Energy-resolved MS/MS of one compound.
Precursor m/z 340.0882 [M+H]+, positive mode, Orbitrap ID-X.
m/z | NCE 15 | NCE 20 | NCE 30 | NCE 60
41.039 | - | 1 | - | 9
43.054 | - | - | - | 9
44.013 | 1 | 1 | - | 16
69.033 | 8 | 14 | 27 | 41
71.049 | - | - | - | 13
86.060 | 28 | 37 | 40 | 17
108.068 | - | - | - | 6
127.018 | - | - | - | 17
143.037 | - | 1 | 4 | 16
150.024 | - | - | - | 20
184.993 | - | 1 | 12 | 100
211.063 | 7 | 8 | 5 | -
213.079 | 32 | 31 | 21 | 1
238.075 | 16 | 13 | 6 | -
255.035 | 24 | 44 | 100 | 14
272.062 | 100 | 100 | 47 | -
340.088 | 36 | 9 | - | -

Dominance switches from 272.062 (C11H15ClN3OS+) to 184.993 (C7H6ClN2S+) across the collision energy range.
FRAGMENTS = 272.062 C11H15ClN3OS+, 255.035 C11H12ClN2OS+, 213.079 C10H14ClN2O+, 184.993 C7H6ClN2S+, 150.024 C7H6N2S+, 143.037 C6H8ClN2+, 86.060 C4H8NO+, 71.049 C4H7O+
FORMULA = C15H18ClN3O2S
SMILES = CCCC(=O)Nc1ccc(Cl)c(NC(=S)NC(=O)C2CC2)c1
